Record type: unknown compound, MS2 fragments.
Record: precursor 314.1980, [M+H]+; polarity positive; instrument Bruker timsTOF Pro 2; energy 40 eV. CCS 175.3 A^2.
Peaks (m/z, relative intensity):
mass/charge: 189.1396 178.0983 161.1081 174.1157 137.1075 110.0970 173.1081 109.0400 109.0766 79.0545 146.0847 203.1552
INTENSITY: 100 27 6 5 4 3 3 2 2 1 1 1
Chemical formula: C17H23N5O
Please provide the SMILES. COc1ccnc(N2CCCC2c2nc3c(n2C)CCCC3)n1
Which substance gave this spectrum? 2-[1-(4-methoxypyrimidin-2-yl)pyrrolidin-2-yl]-1-methyl-4,5,6,7-tetrahydro-1H-1,3-benzodiazole
